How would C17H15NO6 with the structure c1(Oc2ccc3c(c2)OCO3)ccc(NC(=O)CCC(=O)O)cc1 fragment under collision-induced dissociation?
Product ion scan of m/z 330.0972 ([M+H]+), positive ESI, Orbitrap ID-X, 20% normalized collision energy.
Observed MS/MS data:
- +++ (> 30 %): 230.0813	312.0868
- ++ (5–30 %): 101.0232	108.0444	137.0233	190.0499	330.0967
- + (≤ 5 %): 105.0698	200.0706	282.0762
